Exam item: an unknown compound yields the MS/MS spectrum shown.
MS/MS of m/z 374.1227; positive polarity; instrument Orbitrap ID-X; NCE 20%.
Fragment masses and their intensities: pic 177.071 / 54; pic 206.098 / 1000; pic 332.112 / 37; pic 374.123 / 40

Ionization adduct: [M+H]+
Assigned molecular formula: C20H20FNO3S
Which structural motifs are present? ester; ketone; tertiary amine; benzene ring; thiophene; aryl fluoride
Give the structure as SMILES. CC(=O)Oc1cc2c(s1)CCN(C(C(=O)C1CC1)c1ccccc1F)C2
Name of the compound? Prasugrel
